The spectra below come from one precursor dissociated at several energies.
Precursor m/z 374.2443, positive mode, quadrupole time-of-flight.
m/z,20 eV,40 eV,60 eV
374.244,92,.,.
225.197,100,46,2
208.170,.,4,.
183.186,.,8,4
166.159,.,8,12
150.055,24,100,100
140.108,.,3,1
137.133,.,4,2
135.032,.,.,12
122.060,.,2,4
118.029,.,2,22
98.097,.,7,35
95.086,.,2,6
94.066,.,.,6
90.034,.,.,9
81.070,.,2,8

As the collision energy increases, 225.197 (C13H25N2O+) gives way to 150.055 (C8H8NO2+) as the dominant ion.
Adduct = [M+H]+
Fragments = 225.197 C13H25N2O+; 166.159 C11H20N+; 150.055 C8H8NO2+; 135.032 C7H5NO2+; 118.029 C7H4NO+; 98.097 C6H12N+
Formula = C21H31N3O3
Name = 1-[4-(1-acetylazepan-2-yl)piperidin-1-yl]-2-(5-methoxypyridin-2-yl)ethan-1-one
Smiles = COc1ccc(CC(=O)N2CCC(C3CCCCCN3C(C)=O)CC2)nc1
